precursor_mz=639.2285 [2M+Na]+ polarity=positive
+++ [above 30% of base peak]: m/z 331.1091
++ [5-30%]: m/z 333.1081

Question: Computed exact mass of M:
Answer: 308.1195
Question: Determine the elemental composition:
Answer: C15H20N2O3S
Question: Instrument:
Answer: Bruker timsTOF Pro 2
Question: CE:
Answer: stepped 20/40/60 eV
Question: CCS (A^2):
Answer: 253.4
